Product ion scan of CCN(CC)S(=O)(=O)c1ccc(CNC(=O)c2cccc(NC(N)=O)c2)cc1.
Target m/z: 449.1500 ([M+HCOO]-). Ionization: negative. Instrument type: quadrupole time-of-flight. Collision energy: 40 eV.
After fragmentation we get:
168.0125; 0.23 "C7H6NO2S-"
224.0957; 0.13
267.0804; 0.20 "C12H15N2O3S-"
288.0571; 0.18
289.0661; 0.19 "C14H13N2O3S-"
332.1083; 0.74 "C16H18N3O3S-"
360.1399; 1.00 "C18H22N3O3S-"
386.1181; 0.28 "C19H20N3O4S-"
CCS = 204.7
